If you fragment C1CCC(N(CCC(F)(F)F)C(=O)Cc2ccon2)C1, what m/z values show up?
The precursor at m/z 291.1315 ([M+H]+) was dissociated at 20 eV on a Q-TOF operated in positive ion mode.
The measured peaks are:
mz = [82.0288,110.0239,114.0530,182.1153,205.0592,223.0697,291.1321];
rel = [3,8,28,2,13,100,9];
